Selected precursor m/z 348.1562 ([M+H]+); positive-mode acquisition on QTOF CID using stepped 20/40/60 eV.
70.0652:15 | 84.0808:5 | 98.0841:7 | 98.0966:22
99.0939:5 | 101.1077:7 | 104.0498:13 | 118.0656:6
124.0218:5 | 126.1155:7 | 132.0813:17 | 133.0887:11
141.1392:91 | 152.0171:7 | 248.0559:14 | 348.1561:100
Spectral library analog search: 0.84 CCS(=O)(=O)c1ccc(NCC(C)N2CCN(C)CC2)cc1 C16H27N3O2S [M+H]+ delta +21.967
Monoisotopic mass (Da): 347.1479
What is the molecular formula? C15H23F2N3O2S
Precursor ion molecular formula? C15H24F2N3O2S+
Canonical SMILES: C(C)(CNc1ccccc1S(=O)(=O)C(F)F)N1CCN(C)CC1
